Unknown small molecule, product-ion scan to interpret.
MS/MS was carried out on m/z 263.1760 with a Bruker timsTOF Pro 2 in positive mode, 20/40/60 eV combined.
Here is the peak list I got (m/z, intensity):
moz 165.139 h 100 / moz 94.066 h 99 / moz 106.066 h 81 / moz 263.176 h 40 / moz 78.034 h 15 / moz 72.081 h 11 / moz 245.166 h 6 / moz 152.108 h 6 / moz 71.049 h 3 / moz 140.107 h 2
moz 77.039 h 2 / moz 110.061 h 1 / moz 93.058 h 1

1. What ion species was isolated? [M+H]+
2. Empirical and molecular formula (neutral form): C15H22N2O2
3. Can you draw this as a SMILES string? CCCN(CCc1ccccn1)C(=O)C1(O)CCC1
4. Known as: 1-hydroxy-N-propyl-N-[2-(pyridin-2-yl)ethyl]cyclobutane-1-carboxamide
